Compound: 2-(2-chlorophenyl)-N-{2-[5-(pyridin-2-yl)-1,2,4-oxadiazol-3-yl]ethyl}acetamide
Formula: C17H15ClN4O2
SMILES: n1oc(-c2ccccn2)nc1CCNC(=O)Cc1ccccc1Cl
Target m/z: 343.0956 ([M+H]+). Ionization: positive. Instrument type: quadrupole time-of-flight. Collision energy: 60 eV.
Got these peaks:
78.034(999) C5H4N+, 89.039(136) C7H5+, 105.045(107), 106.029(123), 125.016(996) C7H6Cl+, 162.068(90), 173.083(117), 174.067(61) C9H8N3O+.
